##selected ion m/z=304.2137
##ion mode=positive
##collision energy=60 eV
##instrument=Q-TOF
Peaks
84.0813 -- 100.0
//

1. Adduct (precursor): [M+H]+
2. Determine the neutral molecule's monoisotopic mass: 303.2059
3. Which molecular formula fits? C16H25N5O
4. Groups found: amide, tertiary amine, piperazine, pyrrolidine
5. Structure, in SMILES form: Cc1cnc(C)c(N2CCN(C(=O)CN3CCCC3)CC2)n1
